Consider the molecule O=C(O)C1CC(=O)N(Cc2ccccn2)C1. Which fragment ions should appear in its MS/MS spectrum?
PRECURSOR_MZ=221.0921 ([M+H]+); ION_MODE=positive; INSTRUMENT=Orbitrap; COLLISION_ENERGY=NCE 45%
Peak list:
S, >30%:
110.0597 121.0757
M, 5-30%:
92.0491 203.0815 65.0382 93.0570
W, <5%:
147.0915 221.0923 175.0866 109.0757 185.0709
